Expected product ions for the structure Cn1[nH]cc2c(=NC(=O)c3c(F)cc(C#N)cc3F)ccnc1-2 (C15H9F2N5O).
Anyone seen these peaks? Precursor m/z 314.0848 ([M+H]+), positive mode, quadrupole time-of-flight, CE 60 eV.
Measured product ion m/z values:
81.045  2 / 88.019  24 / 95.025  2 / 105.045  3
108.056  2 / 111.005  6 / 118.009  4 / 123.056  2
135.043  4 / 138.016  36 / 145.020  3 / 150.067  14
156.026  2 / 165.026  3 / 166.014  100 / 173.027  3
Collision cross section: 172.3
